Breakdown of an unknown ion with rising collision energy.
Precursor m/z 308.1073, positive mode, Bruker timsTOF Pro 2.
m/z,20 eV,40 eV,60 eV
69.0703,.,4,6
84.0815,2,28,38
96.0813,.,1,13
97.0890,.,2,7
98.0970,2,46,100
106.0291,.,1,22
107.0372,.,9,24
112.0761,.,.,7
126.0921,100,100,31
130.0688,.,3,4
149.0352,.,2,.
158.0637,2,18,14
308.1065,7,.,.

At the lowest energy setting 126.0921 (C7H12NO+) is the base peak; at the highest, 98.0970 (C6H12N+) is.
{"adduct": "[M+H]+", "formula": "C14H17N3O3S", "smiles": "Cc1occc1-c1nnc(SCC2CCCN(C)C2=O)o1"}
